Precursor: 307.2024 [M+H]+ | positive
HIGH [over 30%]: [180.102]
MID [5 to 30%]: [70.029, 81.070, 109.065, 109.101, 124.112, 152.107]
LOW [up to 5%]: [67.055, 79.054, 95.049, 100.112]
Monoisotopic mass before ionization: 306.1943
Formulas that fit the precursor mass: C17H26N2O3 (+2.6 ppm), C15H28F2N2S (+3.3 ppm), C15H23FN6 (-5.6 ppm); 14 CHNOPSFCl formulas within 10 ppm
What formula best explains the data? C17H26N2O3
Peak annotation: 180.102 C10H14NO2+, 152.107 C9H14NO+, 124.112 C8H14N+, 109.065 C7H9O+, 81.070 C6H9+, 70.029 C3H4NO+
Unsaturation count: 6
Which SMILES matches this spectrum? C=C(C)CN(CC)C(=O)C(C)N1C(=O)C2CCCCC2C1=O
Instrument: Bruker timsTOF Pro 2
CE: 40 eV
CCS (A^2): 170.1
